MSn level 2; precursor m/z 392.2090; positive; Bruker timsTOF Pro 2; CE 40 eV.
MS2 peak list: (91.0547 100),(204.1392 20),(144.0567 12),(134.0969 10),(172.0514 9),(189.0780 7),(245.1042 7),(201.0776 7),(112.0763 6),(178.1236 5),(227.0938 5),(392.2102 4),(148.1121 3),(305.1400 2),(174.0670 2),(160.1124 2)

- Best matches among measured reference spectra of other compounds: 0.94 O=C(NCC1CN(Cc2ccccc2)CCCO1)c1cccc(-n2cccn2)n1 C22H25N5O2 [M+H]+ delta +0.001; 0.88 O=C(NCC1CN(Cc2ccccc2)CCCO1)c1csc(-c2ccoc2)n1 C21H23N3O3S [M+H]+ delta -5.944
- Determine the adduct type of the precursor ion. [M+H]+
- Formula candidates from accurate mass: C18H34Cl2F3N (-0.8 ppm), C11H28ClF2N9O2 (-1.4 ppm), C20H30N3O3P (-1.9 ppm), C22H25N5O2 (+2.3 ppm), C20H35Cl2NO2 (-7.1 ppm); 63 CHNOPSFCl formulas within 10 ppm
- Give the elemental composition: C22H25N5O2
- Give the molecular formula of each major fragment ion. 204.1392 C13H18NO+; 144.0567 C8H6N3+; 91.0547 C7H7+
- The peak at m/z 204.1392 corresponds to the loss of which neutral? C9H8N4O
- Marker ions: 91.0547 = benzyl/tropylium
- Structural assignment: O=C(NCC1CN(Cc2ccccc2)CCCO1)c1cc(-n2cccn2)ccn1
